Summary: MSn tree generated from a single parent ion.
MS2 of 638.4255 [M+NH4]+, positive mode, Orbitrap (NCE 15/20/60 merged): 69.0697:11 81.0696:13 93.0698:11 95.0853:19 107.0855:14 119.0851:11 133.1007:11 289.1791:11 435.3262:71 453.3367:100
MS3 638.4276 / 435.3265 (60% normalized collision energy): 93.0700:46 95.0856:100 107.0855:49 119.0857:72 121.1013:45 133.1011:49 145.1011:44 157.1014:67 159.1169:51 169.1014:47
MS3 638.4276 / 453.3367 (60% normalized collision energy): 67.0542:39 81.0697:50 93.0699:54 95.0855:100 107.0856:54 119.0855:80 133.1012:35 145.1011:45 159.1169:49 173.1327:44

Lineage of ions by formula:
C35H60NO9+, minus C5H17NO7 gives C30H43O2+
C35H60NO9+, minus C5H15NO6 gives C30H45O3+
Q: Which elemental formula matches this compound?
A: C35H56O9
Q: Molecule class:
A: Steroidal glycosides
Q: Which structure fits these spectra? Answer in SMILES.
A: CC(=CCCC(C)C1CC(O)C2(C)C3CCC4C(C)(C)C(OC5OCC(O)C(O)C5O)CCC45CC35CC(O)C12C)C(=O)O
